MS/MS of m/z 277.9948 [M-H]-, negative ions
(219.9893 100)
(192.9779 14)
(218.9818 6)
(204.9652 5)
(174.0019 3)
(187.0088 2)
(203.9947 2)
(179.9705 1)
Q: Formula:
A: C12H9NO3S2
Q: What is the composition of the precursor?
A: C12H8NO3S2-
Q: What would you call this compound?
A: 2-({4-methyl-5,12-dithia-3-azatricyclo[7.3.0.0,2,6]dodeca-1(9),2(6),3,7,10-pentaen-8-yl}oxy)acetic acid
Q: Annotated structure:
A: OC(=O)COc1cc2sc(C)nc2c2sccc12
Q: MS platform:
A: Bruker timsTOF Pro 2
Q: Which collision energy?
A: 40 eV
Q: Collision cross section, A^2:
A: 177.9
